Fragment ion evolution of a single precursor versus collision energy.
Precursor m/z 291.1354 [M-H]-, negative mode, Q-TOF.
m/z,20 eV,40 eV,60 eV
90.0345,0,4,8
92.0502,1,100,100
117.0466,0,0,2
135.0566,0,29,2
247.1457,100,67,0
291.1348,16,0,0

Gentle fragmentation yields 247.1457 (C14H19N2O2-) as the main ion, while stronger fragmentation makes 92.0502 (C6H6N-) the main ion.
Fragments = 247.1457 C14H19N2O2-, 135.0566 C7H7N2O-, 92.0502 C6H6N-
Formula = C15H20N2O4
Smiles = O=C(O)c1ccc(C(=O)NC2(CC)CCOCC2)nc1C
